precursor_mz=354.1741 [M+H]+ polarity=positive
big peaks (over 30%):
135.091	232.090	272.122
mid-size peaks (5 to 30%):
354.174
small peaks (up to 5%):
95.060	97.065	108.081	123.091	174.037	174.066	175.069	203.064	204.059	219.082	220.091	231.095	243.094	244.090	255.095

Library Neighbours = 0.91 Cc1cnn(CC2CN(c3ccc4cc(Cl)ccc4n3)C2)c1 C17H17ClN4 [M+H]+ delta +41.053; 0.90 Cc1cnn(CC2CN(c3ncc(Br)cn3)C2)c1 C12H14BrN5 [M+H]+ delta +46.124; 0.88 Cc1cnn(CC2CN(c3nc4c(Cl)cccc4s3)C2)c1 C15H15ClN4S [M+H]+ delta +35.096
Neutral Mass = 353.1674
Formula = C19H23N5S
Smiles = Cc1cnn(CC2CN(c3nc(C)nc4sc5c(c34)CCCC5)C2)c1
Instrument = Orbitrap ID-X
Collision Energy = NCE 45
